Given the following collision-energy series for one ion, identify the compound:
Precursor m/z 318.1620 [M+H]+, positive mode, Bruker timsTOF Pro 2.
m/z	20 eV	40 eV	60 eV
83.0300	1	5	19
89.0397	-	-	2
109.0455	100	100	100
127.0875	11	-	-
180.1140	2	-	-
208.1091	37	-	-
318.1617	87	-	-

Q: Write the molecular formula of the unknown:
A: C17H20FN3O2
Q: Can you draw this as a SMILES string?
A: Cc1cc(C(=O)N2CCN(Cc3ccc(F)cc3)CC2C)no1
